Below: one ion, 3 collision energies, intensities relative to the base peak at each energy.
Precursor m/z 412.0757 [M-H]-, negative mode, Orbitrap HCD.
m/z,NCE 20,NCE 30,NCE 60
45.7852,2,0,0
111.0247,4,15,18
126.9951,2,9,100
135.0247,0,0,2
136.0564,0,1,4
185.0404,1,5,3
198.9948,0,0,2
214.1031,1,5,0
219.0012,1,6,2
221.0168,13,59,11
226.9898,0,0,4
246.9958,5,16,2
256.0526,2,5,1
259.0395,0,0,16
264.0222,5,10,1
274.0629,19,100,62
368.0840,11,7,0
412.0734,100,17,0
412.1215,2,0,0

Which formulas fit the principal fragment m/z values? 274.0629 C15H13ClNO2-; 126.9951 C6H4ClO-; 111.0247 C6H4FO-. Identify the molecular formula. C22H17ClFNO4. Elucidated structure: CC(NC(=O)c1cc(Cl)ccc1Oc1ccc(F)cc1)c1ccc(C(=O)O)cc1.
